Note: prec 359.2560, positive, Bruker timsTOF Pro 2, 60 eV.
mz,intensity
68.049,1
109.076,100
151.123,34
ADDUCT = [M+H]+
NEUTRAL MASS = 358.2481
FORMULA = C19H30N6O
FRAGMENTS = 151.123 C9H15N2+, 109.076 C6H9N2+
RDBE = 8
GROUPS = methoxy, tertiary amine, pyrrolidine, pyrazole
SMILES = CCCn1nc(C)c(CN2CC(OC)CC2c2nnc3n2CCC3)c1C
